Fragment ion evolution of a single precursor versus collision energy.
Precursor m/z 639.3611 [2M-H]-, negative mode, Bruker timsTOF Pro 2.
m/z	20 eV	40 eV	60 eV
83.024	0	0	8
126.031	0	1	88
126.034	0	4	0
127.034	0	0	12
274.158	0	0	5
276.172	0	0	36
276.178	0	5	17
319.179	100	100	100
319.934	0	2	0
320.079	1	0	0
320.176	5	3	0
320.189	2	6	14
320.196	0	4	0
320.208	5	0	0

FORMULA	C16H24N4O3
SMILES	Nc1c(C(=O)NC(C2CCCC2)C2CCCC2)[nH]c(=O)[nH]c1=O
NAME	5-amino-N-(dicyclopentylmethyl)-2,6-dioxo-1,2,3,6-tetrahydropyrimidine-4-carboxamide
